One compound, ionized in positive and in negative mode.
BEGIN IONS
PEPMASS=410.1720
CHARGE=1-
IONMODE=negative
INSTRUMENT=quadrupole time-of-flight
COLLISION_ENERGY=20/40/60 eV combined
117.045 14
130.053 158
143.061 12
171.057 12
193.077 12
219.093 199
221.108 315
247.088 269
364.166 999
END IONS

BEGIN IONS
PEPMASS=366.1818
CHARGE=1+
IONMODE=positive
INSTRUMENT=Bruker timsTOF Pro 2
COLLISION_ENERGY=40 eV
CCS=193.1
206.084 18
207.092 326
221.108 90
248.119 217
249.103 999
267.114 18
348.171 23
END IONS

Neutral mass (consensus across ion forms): 365.1738 from 410.1720 as [M+HCOO]-, 365.1745 from 366.1818 as [M+H]+
1. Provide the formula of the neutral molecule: C21H23N3O3
2. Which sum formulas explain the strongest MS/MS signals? from the [M+H]+ precursor, 249.103 C16H13N2O+, 248.119 C16H14N3+, 221.108 C15H13N2+, 207.092 C14H11N2+
3. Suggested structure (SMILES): O=C(CCc1nc2ccccc2n1-c1ccccc1)NC1(CO)CCOC1
